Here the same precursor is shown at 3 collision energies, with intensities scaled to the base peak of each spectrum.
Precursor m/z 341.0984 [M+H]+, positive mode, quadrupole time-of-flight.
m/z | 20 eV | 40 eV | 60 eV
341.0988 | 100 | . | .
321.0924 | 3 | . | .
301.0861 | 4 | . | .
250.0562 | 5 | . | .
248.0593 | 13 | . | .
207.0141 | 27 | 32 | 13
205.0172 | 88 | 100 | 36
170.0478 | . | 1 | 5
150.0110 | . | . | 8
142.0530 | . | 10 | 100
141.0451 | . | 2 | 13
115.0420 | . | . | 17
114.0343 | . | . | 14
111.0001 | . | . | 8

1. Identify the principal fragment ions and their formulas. 248.0593 C12H11ClN3O+, 205.0172 C10H6ClN2O+, 141.0451 C9H5N2+
2. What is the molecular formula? C15H15ClF2N4O
3. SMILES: C(F)(F)C1CNCCN1C(=O)c1ccn(-c2ccccc2Cl)n1
